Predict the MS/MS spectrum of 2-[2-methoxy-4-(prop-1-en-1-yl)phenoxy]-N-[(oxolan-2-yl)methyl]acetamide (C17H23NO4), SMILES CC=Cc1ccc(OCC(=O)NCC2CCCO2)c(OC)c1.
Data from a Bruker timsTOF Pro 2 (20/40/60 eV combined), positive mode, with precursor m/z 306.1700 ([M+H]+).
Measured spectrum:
| M/Z | Abundance [%] | Ion |
| ---: | ---: | ---: |
| 102.092 | 29 | C5H12NO+ |
| 107.050 | 27 | C7H7O+ |
| 147.081 | 33 | C10H11O+ |
| 162.068 | 80 | C10H10O2+ |
| 164.084 | 65 | C10H12O2+ |
| 177.092 | 61 | C11H13O2+ |
| 306.171 | 100 | C17H24NO4+ |
